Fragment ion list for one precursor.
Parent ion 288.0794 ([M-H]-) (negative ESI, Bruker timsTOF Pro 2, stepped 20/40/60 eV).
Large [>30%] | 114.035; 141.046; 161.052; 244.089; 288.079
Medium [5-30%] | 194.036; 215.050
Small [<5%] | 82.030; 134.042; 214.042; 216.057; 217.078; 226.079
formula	C14H12FN3O3
name	1-[3-fluoro-4-(1H-pyrazol-1-yl)benzamido]cyclopropane-1-carboxylic acid
smiles	O=C(NC1(C(=O)O)CC1)c1ccc(-n2cccn2)c(F)c1
